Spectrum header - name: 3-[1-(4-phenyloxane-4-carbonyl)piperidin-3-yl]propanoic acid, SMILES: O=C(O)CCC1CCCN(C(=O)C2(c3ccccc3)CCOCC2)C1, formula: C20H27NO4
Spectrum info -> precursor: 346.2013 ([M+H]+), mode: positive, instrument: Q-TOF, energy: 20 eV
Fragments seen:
161.097 100 C11H13O+
346.201 70 C20H28NO4+
140.108 15 C8H14NO+
158.118 11 C8H16NO2+
143.087 5 C11H11+
131.087 3 C10H11+
117.071 2 C9H9+
91.055 2 C7H7+
Collision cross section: 177.9
